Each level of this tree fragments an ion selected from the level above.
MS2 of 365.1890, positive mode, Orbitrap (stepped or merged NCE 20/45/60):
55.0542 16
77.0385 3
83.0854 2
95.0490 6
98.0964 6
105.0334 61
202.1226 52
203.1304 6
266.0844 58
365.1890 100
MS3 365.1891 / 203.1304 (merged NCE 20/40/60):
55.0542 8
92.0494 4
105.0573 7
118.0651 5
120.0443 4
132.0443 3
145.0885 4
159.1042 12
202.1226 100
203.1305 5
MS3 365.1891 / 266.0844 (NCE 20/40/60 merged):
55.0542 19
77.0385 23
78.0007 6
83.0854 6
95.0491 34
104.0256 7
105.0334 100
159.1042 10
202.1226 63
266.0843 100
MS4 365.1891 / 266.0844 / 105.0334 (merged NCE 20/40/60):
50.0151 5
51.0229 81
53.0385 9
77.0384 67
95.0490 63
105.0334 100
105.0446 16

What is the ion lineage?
C19H29N2O3S+, minus C6H12NO2S gives C13H17NO+
C19H29N2O3S+, minus C6H13N gives C13H16NO3S+, minus C6H11NO2S gives C7H5O+
- Ion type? [M+H]+
- Proposed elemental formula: C19H28N2O3S
- What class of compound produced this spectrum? Benzenoids > Benzene and substituted derivatives > Benzoyl derivatives
- Resolved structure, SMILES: CC1CCCCN1C(=O)c1ccc(S(=O)(=O)N2CCCCC2C)cc1
